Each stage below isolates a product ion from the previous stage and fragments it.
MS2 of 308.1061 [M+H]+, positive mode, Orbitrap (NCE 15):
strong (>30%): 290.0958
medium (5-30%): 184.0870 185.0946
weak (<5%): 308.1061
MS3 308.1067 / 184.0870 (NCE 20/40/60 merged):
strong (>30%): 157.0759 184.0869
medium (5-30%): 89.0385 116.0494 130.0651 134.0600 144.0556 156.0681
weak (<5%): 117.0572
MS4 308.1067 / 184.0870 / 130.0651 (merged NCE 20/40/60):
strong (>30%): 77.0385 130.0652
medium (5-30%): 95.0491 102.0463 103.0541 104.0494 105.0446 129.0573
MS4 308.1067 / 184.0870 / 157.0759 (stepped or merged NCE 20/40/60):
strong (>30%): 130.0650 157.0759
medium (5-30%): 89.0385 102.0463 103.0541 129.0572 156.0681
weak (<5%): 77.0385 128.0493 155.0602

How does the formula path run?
C14H18N3O3S+, minus C3H8O3S gives C11H10N3+, minus C2H2N2 gives C9H8N+
C14H18N3O3S+, minus C3H8O3S gives C11H10N3+, minus CHN gives C10H9N2+
formula: C14H17N3O3S
smiles: O=S(=O)(NCC(O)c1ccc(-n2cccn2)cc1)C1CC1
